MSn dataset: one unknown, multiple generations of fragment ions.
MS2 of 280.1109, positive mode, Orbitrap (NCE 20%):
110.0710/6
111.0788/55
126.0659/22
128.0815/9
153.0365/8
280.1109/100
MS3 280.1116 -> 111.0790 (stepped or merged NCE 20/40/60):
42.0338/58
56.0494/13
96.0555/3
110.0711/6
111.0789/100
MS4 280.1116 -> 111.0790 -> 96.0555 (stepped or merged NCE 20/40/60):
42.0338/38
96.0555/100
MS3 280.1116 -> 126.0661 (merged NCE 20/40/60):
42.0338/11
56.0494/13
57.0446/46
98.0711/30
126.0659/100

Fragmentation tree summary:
C13H18N3O2S+ -(C8H9O2S)-> C5H9N3+ -(CH3)-> C4H6N3+
ADDUCT	[M+H]+
FORMULA	C13H17N3O2S
SMILES	Cc1ccc(S(=O)(=O)Cc2nnc(C)n2C)cc1C
NAME	3-[(3,4-dimethylbenzenesulfonyl)methyl]-4,5-dimethyl-4H-1,2,4-triazole
